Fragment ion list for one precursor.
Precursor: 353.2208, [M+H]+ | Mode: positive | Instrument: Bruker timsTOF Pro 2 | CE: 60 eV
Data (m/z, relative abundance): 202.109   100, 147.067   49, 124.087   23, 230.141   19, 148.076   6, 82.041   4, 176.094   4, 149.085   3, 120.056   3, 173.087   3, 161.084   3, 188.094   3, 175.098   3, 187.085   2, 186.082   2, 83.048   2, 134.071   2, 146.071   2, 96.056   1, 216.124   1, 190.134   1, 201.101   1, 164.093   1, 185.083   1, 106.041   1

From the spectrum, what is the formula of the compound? C18H24N8. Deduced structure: Cc1nc(N2CCCCC2c2nnc3n2CCCC3)c2cnn(C)c2n1.
